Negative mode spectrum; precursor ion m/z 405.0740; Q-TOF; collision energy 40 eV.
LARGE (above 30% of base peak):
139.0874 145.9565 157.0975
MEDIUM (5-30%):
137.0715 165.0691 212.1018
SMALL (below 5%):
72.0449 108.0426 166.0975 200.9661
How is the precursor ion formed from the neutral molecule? [M+HCOO]-. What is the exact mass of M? 360.0756. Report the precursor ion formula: C15H19Cl2N4O5-. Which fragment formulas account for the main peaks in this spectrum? 157.0975 C7H13N2O2-, 145.9565 C5H2Cl2N-, 139.0874 C7H11N2O-. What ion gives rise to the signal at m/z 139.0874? C7H11N2O-. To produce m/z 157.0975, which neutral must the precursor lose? C8H6Cl2N2O3. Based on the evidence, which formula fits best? C14H18Cl2N4O3. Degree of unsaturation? 7. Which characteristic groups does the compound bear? amide, alcohol, urea, pyridine, pyrrolidine, aryl chloride. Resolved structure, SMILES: CNC(=O)CC1CN(C(=O)NCc2c(Cl)cncc2Cl)CC1O.
